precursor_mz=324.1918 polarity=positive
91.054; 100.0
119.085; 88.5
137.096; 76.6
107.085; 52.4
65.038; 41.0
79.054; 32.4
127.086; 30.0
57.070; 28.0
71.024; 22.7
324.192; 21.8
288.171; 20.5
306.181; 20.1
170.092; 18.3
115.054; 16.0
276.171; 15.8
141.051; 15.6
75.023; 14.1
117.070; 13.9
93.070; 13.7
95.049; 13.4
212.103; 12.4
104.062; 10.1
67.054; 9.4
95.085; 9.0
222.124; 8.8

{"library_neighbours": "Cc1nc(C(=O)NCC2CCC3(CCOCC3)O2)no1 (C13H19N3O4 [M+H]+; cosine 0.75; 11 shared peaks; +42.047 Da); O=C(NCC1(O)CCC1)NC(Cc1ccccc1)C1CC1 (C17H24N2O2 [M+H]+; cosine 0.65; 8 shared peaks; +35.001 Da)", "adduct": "[M+H]+", "formula": "C16H25N3O4", "rdbe": "6", "smiles": "O=C(NCC1CCC2(CCOCC2)O1)c1nnc(C(C)(C)C)o1", "instrument": "Orbitrap ID-X, MSn scans merged into one pseudo-MS2", "collision_energy": "stepped or merged NCE 20/30/40/60"}
